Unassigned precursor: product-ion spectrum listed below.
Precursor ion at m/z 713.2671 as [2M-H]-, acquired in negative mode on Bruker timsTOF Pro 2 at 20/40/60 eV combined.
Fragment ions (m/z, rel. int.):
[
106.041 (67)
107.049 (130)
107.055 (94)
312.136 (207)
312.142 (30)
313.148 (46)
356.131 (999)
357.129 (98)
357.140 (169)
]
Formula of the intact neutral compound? C20H20FNO4. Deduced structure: Cc1ccc(OC2CCN(C(=O)c3ccc(C(=O)O)cc3F)CC2)cc1.
